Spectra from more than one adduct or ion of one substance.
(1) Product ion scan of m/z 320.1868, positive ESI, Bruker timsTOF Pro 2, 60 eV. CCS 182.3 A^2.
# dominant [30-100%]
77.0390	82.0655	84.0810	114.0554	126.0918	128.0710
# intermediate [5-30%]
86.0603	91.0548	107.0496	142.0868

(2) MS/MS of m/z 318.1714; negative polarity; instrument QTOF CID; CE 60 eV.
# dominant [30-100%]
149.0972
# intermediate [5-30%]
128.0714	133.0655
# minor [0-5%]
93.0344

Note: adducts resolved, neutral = 319.1795 from 320.1868 as [M+H]+, 319.1787 from 318.1714 as [M-H]-.
Q: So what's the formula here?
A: C18H25NO4
Q: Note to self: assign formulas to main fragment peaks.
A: from the [M-H]- precursor, 149.0972 C10H13O-, 133.0655 C9H9O-, 128.0714 C6H10NO2-
Q: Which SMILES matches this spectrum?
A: CC(C)(C)c1ccccc1OCC(=O)N1CCC(C(=O)O)CC1
